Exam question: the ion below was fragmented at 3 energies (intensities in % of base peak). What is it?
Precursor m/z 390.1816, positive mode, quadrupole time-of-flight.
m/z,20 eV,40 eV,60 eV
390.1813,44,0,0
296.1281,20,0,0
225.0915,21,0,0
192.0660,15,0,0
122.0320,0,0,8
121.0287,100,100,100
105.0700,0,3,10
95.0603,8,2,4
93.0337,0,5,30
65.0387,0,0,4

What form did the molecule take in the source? [M+H]+
List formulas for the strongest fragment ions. 296.1281 C18H18NO3+; 225.0915 C15H13O2+; 192.0660 C10H10NO3+; 121.0287 C7H5O2+; 93.0337 C6H5O+
Which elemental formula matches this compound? C23H23N3O3
Resolved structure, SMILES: CC(Oc1ccc(C(=O)NCCC(=O)Nc2cccnc2)cc1)c1ccccc1
